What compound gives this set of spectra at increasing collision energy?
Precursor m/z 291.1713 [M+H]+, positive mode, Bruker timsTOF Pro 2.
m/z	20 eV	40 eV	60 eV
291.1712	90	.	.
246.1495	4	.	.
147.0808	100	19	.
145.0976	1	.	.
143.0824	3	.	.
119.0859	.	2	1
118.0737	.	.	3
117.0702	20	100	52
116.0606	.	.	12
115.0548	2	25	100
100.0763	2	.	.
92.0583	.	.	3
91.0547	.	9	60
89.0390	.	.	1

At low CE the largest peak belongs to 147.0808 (C10H11O+); by high CE, 115.0548 (C9H7+) is largest.
{"fragments": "147.0808 C10H11O+; 117.0702 C9H9+; 115.0548 C9H7+; 91.0547 C7H7+", "formula": "C16H22N2O3", "smiles": "C1C(C)OC(C(N)=O)CN1Cc1cccc2c1CCOC2"}
